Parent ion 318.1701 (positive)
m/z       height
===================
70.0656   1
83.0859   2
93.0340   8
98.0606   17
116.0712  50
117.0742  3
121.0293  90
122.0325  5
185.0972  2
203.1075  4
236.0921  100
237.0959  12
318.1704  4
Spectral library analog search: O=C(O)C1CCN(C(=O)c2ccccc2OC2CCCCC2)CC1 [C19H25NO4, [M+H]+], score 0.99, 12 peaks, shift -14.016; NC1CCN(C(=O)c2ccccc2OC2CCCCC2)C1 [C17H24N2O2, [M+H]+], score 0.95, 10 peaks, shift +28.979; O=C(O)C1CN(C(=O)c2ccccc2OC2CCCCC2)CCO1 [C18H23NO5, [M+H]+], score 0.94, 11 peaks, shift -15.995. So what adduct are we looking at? [M+H]+. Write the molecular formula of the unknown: C18H23NO4. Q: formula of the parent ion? C18H24NO4+. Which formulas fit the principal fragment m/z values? 236.0921 C12H14NO4+, 121.0293 C7H5O2+, 116.0712 C5H10NO2+. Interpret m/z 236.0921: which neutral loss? C6H10. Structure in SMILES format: O=C(O)C1CCN(C(=O)c2ccccc2OC2CCCCC2)C1. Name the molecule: 1-[2-(cyclohexyloxy)benzoyl]pyrrolidine-3-carboxylic acid. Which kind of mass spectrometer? Bruker timsTOF Pro 2. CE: 20/40/60 eV combined. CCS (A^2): 176.6.
